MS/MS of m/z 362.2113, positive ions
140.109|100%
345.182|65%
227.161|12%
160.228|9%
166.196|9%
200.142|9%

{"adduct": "[M+NH4]+", "neutral_mass": "344.1770", "formula": "C16H28N2O4S", "fragments": "345.182 C16H29N2O4S+, 140.109 C8H14NO+", "smiles": "CC(C)(C)S(=O)(=O)CC(=O)N1CCCCC1CN1CCCC1=O", "name": "1-({1-[2-(2-methylpropane-2-sulfonyl)acetyl]piperidin-2-yl}methyl)pyrrolidin-2-one", "instrument": "Bruker timsTOF Pro 2", "collision_energy": "20 eV", "ccs": "265.4"}
